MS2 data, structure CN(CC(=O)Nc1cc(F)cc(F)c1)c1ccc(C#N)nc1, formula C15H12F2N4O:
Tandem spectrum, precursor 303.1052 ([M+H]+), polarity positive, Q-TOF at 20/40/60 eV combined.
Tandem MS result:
n	Peak m/z	intensity
1	103.030	3
2	104.038	8
3	105.045	6
4	118.051	9
5	119.061	7
6	130.044	3
7	132.056	27
8	146.072	51
9	174.067	19
10	303.106	100
CCS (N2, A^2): 177.2
